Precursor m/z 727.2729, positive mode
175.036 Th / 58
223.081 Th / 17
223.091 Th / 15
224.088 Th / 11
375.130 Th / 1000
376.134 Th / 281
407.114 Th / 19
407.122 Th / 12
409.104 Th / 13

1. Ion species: [2M+Na]+
2. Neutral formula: C20H20N2O4
3. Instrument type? Bruker timsTOF Pro 2
4. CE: stepped 20/40/60 eV
5. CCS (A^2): 262.4
